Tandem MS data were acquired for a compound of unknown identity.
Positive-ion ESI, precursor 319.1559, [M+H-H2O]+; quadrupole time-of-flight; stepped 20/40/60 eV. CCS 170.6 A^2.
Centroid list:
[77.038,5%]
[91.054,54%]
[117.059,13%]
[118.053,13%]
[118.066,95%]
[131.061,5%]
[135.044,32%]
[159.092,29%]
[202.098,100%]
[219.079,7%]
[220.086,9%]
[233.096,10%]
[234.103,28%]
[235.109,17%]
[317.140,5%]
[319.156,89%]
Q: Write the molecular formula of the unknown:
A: C19H20N4O2
Q: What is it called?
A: 4-[3-(2,3-dihydro-1H-indole-1-carbonyl)pyridin-2-yl]-6-methylpiperazin-2-one
Q: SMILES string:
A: CC1CN(c2ncccc2C(=O)N2CCc3ccccc32)CC(=O)N1
